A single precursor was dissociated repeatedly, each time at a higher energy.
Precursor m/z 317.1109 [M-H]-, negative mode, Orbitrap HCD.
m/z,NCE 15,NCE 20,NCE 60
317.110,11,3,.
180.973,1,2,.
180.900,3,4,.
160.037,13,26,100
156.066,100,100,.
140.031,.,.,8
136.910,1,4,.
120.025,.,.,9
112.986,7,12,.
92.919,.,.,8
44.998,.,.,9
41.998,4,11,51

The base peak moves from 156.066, C7H10NO3-, at the lowest energy to 160.037, C7H5F3N-, at the highest.
Can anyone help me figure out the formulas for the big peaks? 160.037 C7H5F3N-; 156.066 C7H10NO3-; 41.998 CNO-. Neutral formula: C14H17F3N2O3. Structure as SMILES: C(NC(=O)Nc1ccccc1C(F)(F)F)C1(O)CCOCC1.
